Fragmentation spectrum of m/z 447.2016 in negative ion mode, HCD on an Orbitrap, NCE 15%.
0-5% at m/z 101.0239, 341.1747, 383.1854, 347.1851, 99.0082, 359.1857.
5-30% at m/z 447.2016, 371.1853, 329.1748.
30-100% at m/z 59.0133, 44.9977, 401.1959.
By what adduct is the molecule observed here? [M+HCOO]-. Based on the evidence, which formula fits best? C23H30O6. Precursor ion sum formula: C24H31O8-. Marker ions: 59.0133 = acetate or sugar cross-ring ion. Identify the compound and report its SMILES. CC(=O)OCC(=O)C1(O)CCC2C3CCC4=CC(=O)C=CC4(C)C3C(O)CC21C. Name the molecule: prednisolone acetate. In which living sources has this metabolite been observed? Rehmannia glutinosa.
